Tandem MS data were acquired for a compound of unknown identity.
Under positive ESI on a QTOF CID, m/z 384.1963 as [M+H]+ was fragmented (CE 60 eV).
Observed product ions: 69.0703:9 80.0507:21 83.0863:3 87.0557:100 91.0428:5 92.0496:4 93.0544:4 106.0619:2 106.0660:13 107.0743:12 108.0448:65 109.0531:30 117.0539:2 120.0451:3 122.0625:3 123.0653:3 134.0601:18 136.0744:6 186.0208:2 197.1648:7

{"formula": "C18H29N3O4S", "smiles": "CC1CCCC(NC(=O)NCCOc2ccc(NS(C)(=O)=O)cc2)CC1"}
